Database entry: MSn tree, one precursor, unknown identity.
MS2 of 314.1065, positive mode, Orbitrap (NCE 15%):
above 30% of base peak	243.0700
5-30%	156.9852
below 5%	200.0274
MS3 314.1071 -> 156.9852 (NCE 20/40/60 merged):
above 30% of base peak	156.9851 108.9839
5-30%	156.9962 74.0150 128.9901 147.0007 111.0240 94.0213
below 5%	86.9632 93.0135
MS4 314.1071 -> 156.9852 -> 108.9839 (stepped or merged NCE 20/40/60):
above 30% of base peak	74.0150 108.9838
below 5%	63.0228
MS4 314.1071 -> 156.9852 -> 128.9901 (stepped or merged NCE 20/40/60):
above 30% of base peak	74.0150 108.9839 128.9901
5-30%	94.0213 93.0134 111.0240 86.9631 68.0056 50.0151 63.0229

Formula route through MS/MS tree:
C14H18ClFN3O2+ -(C7H15N3O)-> C7H3ClFO+ -(CHFO)-> C6H2Cl+
C14H18ClFN3O2+ -(C7H15N3O)-> C7H3ClFO+ -(CO)-> C6H3ClF+
Question: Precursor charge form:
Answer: [M+H]+
Question: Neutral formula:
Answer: C14H17ClFN3O2
Question: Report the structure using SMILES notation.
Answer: CCNC(=O)N1CCN(C(=O)c2cc(Cl)ccc2F)CC1
